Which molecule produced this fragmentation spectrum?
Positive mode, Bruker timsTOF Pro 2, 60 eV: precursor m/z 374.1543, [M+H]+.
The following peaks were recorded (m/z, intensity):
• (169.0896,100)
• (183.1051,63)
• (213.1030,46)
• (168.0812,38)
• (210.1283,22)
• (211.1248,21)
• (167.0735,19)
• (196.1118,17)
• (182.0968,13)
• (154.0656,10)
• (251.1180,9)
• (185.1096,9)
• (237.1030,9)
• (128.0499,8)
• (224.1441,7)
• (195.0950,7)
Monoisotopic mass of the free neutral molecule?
373.1460
Can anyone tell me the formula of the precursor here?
C19H24N3O3S+
For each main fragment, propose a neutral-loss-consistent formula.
251.1180 C16H15N2O+, 237.1030 C15H13N2O+, 213.1030 C13H13N2O+, 168.0812 C12H10N+, 154.0656 C11H8N+, 128.0499 C9H6N+
Which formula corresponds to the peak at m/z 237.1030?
C15H13N2O+
Which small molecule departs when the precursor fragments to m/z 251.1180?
C3H9NO2S
MolecularFormula:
C19H23N3O3S
How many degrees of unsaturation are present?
10
What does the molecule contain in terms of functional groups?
amide; sulfonamide; benzene ring; pyridine; piperidine
Structure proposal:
C(=O)(NC1CCN(S(C)(=O)=O)CC1)c1cc(C2CC2)nc2ccccc12
Name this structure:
2-cyclopropyl-N-(1-methanesulfonylpiperidin-4-yl)quinoline-4-carboxamide
